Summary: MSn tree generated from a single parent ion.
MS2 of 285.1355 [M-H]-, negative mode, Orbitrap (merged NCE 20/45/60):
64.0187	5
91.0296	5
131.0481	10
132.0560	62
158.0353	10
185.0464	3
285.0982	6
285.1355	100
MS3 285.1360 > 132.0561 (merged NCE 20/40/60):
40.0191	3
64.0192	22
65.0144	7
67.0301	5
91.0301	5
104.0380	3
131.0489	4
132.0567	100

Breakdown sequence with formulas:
C15H17N4O2- -(C8H11NO2)-> C7H6N3-
1. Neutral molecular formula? C15H18N4O2
2. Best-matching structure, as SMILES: CC1(C)OCC2CC21NC(=O)c1cnn2ccc(N)cc12
